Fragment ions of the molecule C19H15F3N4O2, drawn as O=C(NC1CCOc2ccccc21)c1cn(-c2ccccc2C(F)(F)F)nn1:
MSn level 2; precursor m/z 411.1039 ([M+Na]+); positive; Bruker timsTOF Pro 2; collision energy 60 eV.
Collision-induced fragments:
strong (>30%): 77.038 103.053 133.065
medium (5-30%): 105.075 117.068 129.071 184.037 230.085
Collision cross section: 202.2
